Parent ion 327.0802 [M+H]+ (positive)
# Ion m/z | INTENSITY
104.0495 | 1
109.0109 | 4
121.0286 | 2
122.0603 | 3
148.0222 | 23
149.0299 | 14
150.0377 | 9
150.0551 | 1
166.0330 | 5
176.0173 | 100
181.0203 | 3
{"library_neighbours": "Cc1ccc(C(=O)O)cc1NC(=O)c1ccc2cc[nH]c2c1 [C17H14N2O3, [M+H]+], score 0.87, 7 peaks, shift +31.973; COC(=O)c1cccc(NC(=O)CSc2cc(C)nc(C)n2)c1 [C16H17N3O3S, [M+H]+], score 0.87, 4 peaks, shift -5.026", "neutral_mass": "326.0725", "candidate_formulas": "C11H19ClF4O2S (-0.4 ppm), C7H10ClF3N10 (-0.4 ppm), C17H14N2O3S (+1.3 ppm); 44 CHNOPSFCl formulas within 5 ppm", "formula": "C17H14N2O3S", "fragments": "176.0173 C9H6NOS+, 150.0377 C8H8NS+, 149.0299 C8H7NS+, 148.0222 C8H6NS+, 122.0603 C7H8NO+", "name": "4-[[(2-methyl-1,3-benzothiazol-6-yl)-oxomethyl]amino]benzoic acid methyl ester", "smiles": "c1c(C(=O)Nc2ccc(C(=O)OC)cc2)ccc2nc(C)sc12", "instrument": "Orbitrap ID-X", "collision_energy": "NCE 60%"}
